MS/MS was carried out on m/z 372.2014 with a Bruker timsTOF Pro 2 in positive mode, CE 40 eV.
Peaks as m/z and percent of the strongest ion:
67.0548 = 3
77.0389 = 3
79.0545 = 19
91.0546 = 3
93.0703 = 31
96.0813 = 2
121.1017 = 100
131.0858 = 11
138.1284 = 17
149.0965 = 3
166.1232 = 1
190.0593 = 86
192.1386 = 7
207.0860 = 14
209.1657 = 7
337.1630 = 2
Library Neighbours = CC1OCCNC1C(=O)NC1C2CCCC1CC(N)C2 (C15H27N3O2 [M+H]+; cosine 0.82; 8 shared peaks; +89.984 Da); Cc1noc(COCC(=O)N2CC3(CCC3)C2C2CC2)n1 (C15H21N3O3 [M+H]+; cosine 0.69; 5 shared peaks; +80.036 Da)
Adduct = [M+H]+
Candidate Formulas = C17H24F3N5O (+2.2 ppm), C18H33Cl2F2N (-4.5 ppm), C14H25N7O5 (+6.5 ppm), C14H33N3O4S2 (+7.7 ppm), C16H32Cl2FN3O (+9.4 ppm); 48 CHNOPSFCl formulas within 10 ppm
Formula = C17H24F3N5O
Smiles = NC1C2CCCC1CC(C(=O)NCCNc1nccc(C(F)(F)F)n1)C2
Name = 9-amino-N-(2-{[4-(trifluoromethyl)pyrimidin-2-yl]amino}ethyl)bicyclo[3.3.1]nonane-3-carboxamide
